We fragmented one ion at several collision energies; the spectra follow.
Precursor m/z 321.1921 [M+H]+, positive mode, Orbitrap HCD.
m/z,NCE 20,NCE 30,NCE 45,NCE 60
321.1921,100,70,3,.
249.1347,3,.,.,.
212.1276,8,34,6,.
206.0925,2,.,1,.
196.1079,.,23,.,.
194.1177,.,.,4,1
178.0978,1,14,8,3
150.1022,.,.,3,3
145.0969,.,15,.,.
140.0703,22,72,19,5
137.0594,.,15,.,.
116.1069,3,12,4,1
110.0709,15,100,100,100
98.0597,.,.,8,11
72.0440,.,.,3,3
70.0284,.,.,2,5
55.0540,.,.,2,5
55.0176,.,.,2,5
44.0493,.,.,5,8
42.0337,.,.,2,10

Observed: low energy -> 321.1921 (C16H25N4O3+) base peak; high energy -> 110.0709 (C5H8N3+) base peak.
Question: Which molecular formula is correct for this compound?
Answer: C16H24N4O3
Question: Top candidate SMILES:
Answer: Cn1cc(N2CC(C(=O)N3CCOCC3(C)C)CCC2=O)cn1
